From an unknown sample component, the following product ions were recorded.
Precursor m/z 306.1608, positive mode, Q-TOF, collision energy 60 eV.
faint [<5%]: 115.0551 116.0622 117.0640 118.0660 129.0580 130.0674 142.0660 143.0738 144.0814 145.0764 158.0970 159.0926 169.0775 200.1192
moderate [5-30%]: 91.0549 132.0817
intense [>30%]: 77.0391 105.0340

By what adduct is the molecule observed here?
[M+H]+
Write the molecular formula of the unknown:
C19H19N3O
Structure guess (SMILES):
Cc1ccc(-n2nc(C)c(NC(=O)c3ccccc3)c2C)cc1
Record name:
N-[3,5-dimethyl-1-(4-methylphenyl)-1H-pyrazol-4-yl]benzamide
